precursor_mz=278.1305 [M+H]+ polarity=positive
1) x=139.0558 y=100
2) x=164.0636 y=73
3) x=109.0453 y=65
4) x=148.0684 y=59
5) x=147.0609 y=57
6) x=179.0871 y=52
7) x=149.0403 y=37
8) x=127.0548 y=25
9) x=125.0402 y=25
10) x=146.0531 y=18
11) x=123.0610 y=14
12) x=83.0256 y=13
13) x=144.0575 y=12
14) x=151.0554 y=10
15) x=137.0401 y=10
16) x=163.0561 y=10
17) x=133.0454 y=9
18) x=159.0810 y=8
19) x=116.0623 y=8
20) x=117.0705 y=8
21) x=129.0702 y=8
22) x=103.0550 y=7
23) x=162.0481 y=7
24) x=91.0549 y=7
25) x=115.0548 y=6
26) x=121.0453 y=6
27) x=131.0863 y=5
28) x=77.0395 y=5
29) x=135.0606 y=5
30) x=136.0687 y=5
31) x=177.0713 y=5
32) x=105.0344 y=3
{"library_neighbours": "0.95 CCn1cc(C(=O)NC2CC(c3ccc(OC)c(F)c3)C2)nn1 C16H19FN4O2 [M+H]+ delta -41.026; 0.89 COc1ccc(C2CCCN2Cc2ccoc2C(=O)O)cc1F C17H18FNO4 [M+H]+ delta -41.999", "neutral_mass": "277.1227", "candidate_formulas": "C9H19F4N3S (-1.3 ppm), C14H16FN3O2 (+2.1 ppm), C11H17F2N3O3 (-2.1 ppm); 17 CHNOPSFCl formulas within 10 ppm", "formula": "C14H16FN3O2", "name": "2-[2-(3-fluoro-4-methoxyphenyl)pyrrolidin-1-yl]-5-methyl-1,3,4-oxadiazole", "smiles": "COc1ccc(C2CCCN2c2nnc(C)o2)cc1F", "instrument": "Bruker timsTOF Pro 2", "collision_energy": "40 eV", "ccs": "161.9"}
